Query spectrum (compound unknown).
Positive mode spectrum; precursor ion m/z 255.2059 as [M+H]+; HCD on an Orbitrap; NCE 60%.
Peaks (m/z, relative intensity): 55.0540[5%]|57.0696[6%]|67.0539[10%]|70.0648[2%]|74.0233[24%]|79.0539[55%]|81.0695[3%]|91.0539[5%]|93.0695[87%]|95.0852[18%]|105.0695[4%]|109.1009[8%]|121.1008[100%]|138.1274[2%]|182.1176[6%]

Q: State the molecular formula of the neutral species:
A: C14H26N2O2
Q: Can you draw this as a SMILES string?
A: C(NC(=O)OC(C)(C)C)C12CCC(N)(CC1)CC2
